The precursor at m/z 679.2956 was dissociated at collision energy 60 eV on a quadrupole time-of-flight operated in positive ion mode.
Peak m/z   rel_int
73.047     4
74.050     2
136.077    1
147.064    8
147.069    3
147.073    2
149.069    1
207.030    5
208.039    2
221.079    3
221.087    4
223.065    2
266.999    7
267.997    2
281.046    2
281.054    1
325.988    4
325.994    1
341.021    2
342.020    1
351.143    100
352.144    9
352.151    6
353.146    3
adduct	[2M+Na]+
formula	C17H20N4O3
fragments	351.143 C17H20N4NaO3+, 221.079 C11H10N4Na+
smiles	C1(C(=O)N2CCCC(C(=O)Nc3cnc4onc(C)c4c3)C2)CC1
name	1-cyclopropanecarbonyl-N-{3-methyl-[1,2]oxazolo[5,4-b]pyridin-5-yl}piperidine-3-carboxamide
